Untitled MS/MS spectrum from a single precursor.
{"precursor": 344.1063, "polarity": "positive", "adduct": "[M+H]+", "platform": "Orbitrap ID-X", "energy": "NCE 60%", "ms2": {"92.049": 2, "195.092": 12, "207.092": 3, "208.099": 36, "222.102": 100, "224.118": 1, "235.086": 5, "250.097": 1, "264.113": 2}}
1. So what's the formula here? C17H17N3O3S
2. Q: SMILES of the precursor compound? c1cc(CNC(=O)CS(C)(=O)=O)ccc1-n1cnc2ccccc21
